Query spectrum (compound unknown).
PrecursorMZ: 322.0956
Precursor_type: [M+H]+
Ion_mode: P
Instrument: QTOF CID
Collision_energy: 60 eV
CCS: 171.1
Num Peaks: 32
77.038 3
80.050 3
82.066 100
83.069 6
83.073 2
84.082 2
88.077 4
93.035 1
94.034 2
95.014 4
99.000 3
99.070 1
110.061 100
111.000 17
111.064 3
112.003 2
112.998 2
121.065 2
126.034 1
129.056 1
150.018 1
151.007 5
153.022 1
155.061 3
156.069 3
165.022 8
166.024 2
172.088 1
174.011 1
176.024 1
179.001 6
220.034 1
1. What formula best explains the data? C15H16ClN3O3
2. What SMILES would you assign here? C(CN1CC(c2nc(-c3ccccc3Cl)no2)CC1=O)OC
